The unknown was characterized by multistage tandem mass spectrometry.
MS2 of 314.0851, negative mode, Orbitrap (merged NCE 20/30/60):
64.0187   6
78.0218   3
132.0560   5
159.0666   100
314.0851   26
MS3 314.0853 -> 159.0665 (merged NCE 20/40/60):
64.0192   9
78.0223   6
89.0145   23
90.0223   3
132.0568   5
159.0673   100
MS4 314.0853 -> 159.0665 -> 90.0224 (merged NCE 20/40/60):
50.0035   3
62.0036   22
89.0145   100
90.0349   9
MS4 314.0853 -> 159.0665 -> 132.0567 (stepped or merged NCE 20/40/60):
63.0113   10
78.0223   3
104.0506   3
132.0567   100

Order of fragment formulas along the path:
C15H10F2N5O- -(C7H3F2NO)-> C8H7N4- -(CHN)-> C7H6N3-
Q: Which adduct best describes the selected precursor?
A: [M-H]-
Q: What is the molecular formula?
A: C15H11F2N5O
Q: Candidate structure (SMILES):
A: O=C(Nc1ccc(F)c(F)c1)c1ccc2nnc(C3CC3)n2n1
Q: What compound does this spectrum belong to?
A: 3-cyclopropyl-N-(3,4-difluorophenyl)-[1,2,4]triazolo[4,3-b]pyridazine-6-carboxamide
